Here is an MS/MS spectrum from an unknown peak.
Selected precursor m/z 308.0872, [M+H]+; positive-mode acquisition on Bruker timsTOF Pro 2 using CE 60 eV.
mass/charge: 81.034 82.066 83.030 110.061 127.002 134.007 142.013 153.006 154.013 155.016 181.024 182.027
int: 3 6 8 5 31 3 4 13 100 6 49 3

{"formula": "C14H14FN3O2S", "smiles": "O=C1NCC(O)CC12CN(c1nc3cccc(F)c3s1)C2"}
